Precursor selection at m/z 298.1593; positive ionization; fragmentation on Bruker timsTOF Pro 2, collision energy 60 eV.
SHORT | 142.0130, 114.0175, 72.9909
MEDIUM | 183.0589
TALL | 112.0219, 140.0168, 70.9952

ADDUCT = [M+H]+
CANDIDATE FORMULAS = C19H20FNO (-2.9 ppm), C14H23N3O2S (+3.1 ppm), C13H25ClFNO3 (+4.5 ppm), C12H25FNO4P (+5.0 ppm), C10H23N3O7 (-5.3 ppm); 21 CHNOPSFCl formulas within 10 ppm
FORMULA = C14H23N3O2S
RDBE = 5
SMILES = Cc1nc(C)c(C(=O)NCCN2CCOC(C)(C)C2)s1
